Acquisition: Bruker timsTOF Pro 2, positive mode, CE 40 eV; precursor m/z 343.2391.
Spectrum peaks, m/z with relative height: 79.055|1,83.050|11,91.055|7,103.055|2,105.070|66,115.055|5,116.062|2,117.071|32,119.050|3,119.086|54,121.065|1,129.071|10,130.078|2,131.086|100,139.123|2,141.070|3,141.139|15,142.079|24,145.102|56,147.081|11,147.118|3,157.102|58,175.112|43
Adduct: [M+H]+
Fragments: 157.102 C12H13+, 131.086 C10H11+, 105.070 C8H9+
Formula: C21H30N2O2
Smiles: Cc1ccccc1C1(C(=O)N2CCN3CCCCC3C2)CCOCC1
Name: 2-[4-(2-methylphenyl)oxane-4-carbonyl]-octahydro-1H-pyrido[1,2-a]pyrazine
